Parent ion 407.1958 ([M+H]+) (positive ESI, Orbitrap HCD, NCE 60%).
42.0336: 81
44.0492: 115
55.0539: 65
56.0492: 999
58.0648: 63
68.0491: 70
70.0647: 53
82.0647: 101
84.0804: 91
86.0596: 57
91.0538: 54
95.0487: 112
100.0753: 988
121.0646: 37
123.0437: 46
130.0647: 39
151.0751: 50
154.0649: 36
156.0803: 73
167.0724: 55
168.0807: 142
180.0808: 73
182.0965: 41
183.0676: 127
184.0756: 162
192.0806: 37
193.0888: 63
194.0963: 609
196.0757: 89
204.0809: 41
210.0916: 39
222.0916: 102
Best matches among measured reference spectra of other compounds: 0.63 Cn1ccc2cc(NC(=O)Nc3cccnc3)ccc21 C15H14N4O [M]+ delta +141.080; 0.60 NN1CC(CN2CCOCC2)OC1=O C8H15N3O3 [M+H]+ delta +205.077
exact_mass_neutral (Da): 406.1893
Candidate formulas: C19H26F4N2O3 (+1.4 ppm), C24H26N2O4 (-1.8 ppm), C17H23F5N6 (-4.7 ppm); 52 CHNOPSFCl formulas within 5 ppm
Deduce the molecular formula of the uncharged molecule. C24H26N2O4
Which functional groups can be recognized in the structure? alcohol, methoxy, secondary amine, benzene ring, indole
Assigned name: carvedilol
Proposed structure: COc1ccccc1OCCNCC(O)COc1cccc2[nH]c3ccccc3c12
